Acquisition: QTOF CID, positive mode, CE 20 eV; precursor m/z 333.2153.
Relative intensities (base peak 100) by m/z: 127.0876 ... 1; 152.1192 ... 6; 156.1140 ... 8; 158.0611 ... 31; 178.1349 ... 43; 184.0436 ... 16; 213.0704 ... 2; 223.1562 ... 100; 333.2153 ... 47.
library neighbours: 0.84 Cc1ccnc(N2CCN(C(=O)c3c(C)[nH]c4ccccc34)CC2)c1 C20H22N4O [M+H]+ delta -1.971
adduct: [M+H]+
formula: C15H24N8O
fragments: 223.1562 C11H19N4O+; 178.1349 C10H16N3+; 156.1140 C7H14N3O+; 152.1192 C8H14N3+
smiles: CC(C)(C)c1n[nH]c(C2CN(Cc3nnnn3C3CC3)CCO2)n1
